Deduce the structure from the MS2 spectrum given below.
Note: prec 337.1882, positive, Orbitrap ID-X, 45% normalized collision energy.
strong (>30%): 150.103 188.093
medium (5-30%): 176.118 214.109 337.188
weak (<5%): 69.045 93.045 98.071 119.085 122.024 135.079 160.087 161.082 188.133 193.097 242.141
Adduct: [M+H]+
Neutral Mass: 336.1811
Fragments: 214.109 C11H12N5+, 188.093 C9H10N5+, 176.118 C10H14N3+, 150.103 C8H12N3+
Formula: C17H20N8
Groups: aniline nitrogen; piperazine; pyrazole; pyrimidine
Smiles: CCc1cnc(N2CCN(c3cc(-n4cccn4)ncn3)CC2)nc1
